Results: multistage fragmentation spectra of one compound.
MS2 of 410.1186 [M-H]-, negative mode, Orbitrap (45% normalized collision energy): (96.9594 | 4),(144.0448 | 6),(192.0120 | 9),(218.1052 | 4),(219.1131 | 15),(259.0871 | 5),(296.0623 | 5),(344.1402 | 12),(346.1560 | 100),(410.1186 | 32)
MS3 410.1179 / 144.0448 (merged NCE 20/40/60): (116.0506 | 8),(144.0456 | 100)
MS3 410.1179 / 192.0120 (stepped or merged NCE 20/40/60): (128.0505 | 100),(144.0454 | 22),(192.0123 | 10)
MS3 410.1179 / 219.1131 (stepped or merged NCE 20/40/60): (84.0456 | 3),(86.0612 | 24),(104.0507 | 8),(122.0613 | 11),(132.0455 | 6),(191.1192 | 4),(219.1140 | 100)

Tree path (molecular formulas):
C21H20N3O4S-, minus C12H14N2O2 gives C9H6NO2S-
C21H20N3O4S-, minus C9H5NO2S gives C12H15N2O2-
1. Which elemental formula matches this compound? C21H21N3O4S
2. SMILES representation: O=C(Cc1ccc(NS(=O)(=O)c2cccc3cccnc23)cc1)N1CCOCC1
